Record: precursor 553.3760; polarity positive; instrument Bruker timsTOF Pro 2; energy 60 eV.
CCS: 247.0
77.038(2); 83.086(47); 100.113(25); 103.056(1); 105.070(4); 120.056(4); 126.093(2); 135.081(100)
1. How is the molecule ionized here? [2M+H]+
2. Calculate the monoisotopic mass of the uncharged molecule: 276.1838
3. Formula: C16H24N2O2
4. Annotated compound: 3-[(2,2-dimethylcyclopropyl)methyl]-1-[(3-methoxy-4-methylphenyl)methyl]urea
5. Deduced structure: COc1cc(CNC(=O)NCC2CC2(C)C)ccc1C
